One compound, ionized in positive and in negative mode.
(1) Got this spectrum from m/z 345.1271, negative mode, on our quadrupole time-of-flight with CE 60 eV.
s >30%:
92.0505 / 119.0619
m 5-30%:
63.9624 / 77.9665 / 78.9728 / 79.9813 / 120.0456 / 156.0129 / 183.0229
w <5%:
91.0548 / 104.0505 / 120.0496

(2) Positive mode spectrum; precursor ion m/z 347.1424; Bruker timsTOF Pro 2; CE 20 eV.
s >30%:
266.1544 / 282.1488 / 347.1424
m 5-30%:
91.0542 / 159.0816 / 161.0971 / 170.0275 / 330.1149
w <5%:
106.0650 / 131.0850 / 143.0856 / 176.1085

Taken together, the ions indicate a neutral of 346.1344 from 345.1271 as [M-H]-; 346.1351 from 347.1424 as [M+H]+.
Based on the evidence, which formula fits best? C18H22N2O3S
Which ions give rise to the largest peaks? from the [M-H]- precursor, 183.0229 C7H7N2O2S-; 156.0129 C6H6NO2S-; 92.0505 C6H6N-; 79.9813 H2NO2S-; 77.9665 NO2S-
Best-matching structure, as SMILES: c1cc(CNC(=O)c2ccccc2CC(C)C)ccc1S(N)(=O)=O
